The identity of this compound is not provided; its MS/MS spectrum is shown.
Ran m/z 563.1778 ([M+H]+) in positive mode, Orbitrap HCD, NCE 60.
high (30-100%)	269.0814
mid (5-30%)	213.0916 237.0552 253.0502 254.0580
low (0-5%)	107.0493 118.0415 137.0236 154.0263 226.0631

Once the [M+H]+ adduct is accounted for, M = 563.1778 - 1.0073 = 562.1705 Da.
We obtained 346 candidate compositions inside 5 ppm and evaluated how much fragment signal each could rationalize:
C34H24F2N2O4 +0.2 ppm, 100%
C21H26N10O7S -0.3 ppm, 100%
C27H29F6O4P -0.4 ppm, 100%
C29H30N4O4S2 -0.6 ppm, 100%
C27H30O13 +3.3 ppm, 100%
Equal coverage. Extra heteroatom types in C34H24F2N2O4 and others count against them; C27H30O13 stands (+3.3 ppm, RDBE 13).
Interpreting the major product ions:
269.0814 C16H13O4+, loss of C11H18O9
254.0580 C15H10O4+, loss of C12H21O9
253.0502 C15H9O4+, loss of C12H22O9
237.0552 C15H9O3+, loss of C12H22O10
118.0415 C8H6O+, loss of C19H25O12
Substructure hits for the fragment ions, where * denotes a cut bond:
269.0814 *Oc1ccc2c(=O)c(-c3ccc(OC)cc3)coc2c1
254.0580 *Oc1ccc(-c2coc3cc(O*)ccc3c2=O)cc1
253.0502 *Oc1ccc(-c2coc3cc(O*)ccc3c2=O)cc1
Solution: Glycyroside (C27H30O13), SMILES COc1ccc(-c2coc3cc(OC4OC(CO)C(O)C(O)C4OC4OCC(O)(CO)C4O)ccc3c2=O)cc1.
Which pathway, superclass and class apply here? Shikimates and Phenylpropanoids / Isoflavonoids
